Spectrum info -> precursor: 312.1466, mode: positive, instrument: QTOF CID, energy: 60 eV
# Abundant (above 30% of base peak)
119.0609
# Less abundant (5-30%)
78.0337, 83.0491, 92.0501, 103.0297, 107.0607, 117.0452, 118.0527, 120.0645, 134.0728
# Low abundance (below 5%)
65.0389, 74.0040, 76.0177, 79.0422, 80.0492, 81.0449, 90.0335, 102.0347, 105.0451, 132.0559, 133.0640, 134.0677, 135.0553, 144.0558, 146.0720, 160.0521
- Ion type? [M+H]+
- Deduce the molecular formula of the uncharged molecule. C16H17N5O2
- Report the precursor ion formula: C16H18N5O2+
- From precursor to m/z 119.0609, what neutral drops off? C9H11N3O2
- Any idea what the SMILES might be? Cc1ncccc1-c1noc(C2OCCC2Cn2cccn2)n1
